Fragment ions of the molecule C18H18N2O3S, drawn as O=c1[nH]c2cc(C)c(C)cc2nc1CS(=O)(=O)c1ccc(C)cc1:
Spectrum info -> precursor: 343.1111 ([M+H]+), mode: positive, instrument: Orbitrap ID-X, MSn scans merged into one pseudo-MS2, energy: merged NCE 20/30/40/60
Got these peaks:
# s above 30% of base peak
145.0759 [C9H9N2+]; 159.0915 [C10H11N2+]; 187.0865 [C11H11N2O+]; 188.0943 [C11H12N2O+]
# m 5-30%
91.0541 [C7H7+]; 117.0572; 118.0650; 132.0806; 144.0681 [C9H8N2+]; 160.0993 [C10H12N2+]; 173.0710 [C10H9N2O+]; 343.1118 [C18H19N2O3S+]
